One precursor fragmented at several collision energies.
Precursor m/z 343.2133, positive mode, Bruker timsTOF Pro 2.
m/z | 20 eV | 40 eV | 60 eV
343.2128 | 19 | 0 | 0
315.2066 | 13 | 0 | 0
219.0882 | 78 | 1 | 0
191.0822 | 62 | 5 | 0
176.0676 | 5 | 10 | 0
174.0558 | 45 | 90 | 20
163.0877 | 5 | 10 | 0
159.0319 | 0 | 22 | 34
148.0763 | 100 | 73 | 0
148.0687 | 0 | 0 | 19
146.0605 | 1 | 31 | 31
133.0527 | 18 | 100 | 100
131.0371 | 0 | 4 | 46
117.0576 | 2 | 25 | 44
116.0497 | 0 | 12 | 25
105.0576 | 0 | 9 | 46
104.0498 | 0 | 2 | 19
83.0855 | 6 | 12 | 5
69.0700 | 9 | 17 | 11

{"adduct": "[M+H]+", "fragments": "219.0882 C10H11N4O2+, 133.0527 C6H5N4+, 131.0371 C6H3N4+, 105.0576 C7H7N+, 83.0855 C6H11+, 69.0700 C5H9+", "formula": "C19H26N4O2", "smiles": "COc1ccc(-n2cc(C(=O)NC3CCC(C)(C)CC3C)nn2)cc1", "name": "1-(4-methoxyphenyl)-N-(2,4,4-trimethylcyclohexyl)-1H-1,2,3-triazole-4-carboxamide"}
